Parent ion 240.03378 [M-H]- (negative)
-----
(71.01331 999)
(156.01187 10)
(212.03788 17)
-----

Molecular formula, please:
C10H11NO4S
Main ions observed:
71.01331 C3H3O2-
Top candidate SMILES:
O=C(O)C1CCN1S(=O)(=O)c1ccccc1
Which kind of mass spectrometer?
Orbitrap ID-X
CE:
20% (normalized)
